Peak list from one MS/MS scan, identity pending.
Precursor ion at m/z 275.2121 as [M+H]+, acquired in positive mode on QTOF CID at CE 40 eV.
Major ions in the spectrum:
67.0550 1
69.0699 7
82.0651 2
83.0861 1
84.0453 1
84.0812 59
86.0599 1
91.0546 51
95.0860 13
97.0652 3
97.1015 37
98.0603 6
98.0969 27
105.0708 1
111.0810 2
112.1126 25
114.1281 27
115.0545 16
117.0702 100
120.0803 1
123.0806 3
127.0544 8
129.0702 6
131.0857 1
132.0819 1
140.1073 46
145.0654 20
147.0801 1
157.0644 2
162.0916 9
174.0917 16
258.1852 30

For [M+H]+ the neutral molecule weighs 275.2121 - 1.0073 = 274.2048.
Tolerance 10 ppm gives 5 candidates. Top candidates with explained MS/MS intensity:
C17H26N2O +1.1 ppm, 97%
C14H27FN2O2 -3.0 ppm, 49%
C15H31O2P -4.9 ppm, 12%
C16H31ClO -5.5 ppm, 9%
C10H23FN8 +6.8 ppm, 44%
Formula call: C17H26N2O | +1.1 ppm | RDBE 6
Can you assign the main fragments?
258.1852 C17H24NO+, loss of ammonia (H3N)
140.1073 C8H14NO+, loss of C9H13N
117.0702 C9H9+, loss of C8H18N2O
114.1281 C7H16N+, loss of C10H11NO
97.1015 C7H13+, loss of C10H14N2O
91.0546 C7H7+, loss of C10H20N2O; benzyl/tropylium
84.0812 C5H10N+, loss of C12H17NO; tetrahydropyridinium (piperidine type)
With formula C17H26N2O, the structure that explains the spectrum is C1(C)CCCN(C(=O)CCC(N)c2ccccc2)C1C.
